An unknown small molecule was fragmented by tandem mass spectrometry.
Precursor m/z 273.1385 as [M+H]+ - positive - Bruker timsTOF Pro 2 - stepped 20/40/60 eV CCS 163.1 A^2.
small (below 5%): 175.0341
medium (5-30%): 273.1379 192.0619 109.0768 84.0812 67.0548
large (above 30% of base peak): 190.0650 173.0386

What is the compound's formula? C11H20N4O2S
SMILES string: CCn1cc(S(=O)(=O)NC(CN)C2CC2)nc1C
